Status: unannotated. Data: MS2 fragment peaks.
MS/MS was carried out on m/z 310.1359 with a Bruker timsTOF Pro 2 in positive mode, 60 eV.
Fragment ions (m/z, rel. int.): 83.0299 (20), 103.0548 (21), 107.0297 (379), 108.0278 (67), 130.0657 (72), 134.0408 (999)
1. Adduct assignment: [M+H]+
2. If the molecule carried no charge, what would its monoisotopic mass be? 309.1277
3. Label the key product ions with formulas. 134.0408 C8H5FN+, 130.0657 C9H8N+, 107.0297 C7H4F+
4. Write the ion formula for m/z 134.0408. C8H5FN+
5. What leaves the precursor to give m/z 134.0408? C10H12N2O
6. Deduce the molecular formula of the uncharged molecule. C18H16FN3O
7. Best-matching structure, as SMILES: N#Cc1ccc(F)c(CN2Cc3ccccc3CC2C(N)=O)c1
